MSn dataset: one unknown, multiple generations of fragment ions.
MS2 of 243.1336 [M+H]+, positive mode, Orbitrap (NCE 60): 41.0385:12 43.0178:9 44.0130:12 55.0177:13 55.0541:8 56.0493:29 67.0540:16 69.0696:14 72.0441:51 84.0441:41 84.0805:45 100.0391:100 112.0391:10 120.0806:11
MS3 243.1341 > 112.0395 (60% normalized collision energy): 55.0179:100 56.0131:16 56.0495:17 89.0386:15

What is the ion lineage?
C11H19N2O4+ -(C6H13NO2)-> C5H6NO2+
FORMULA: C11H18N2O4
SMILES: CC(=O)N(O)CCCCCN1C(=O)CCC1=O
NAME: UNII-73HDP58ZFK
